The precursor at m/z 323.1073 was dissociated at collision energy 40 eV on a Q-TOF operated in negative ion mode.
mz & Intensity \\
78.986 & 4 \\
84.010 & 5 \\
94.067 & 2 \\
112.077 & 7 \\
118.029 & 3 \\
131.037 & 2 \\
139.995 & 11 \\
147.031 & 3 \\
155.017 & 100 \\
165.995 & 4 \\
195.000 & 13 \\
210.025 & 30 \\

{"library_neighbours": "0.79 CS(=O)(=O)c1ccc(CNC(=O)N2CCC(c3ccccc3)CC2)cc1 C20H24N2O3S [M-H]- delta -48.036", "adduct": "[M-H]-", "candidate_formulas": "C15H20N2O4S (+0.6 ppm), C23H16O2 (-1.4 ppm), C7H19ClF2N6O4 (+6.6 ppm), C11H13F5N6 (+7.4 ppm); 61 CHNOPSFCl formulas within 10 ppm", "formula": "C15H20N2O4S", "fragments": "210.025 C9H8NO3S-, 195.000 C8H5NO3S-, 155.017 C7H7O2S-, 139.995 C6H4O2S-, 112.077 C6H10NO-", "smiles": "CS(=O)(=O)c1ccc(CNC(=O)N2CC3CCC(C2)O3)cc1"}
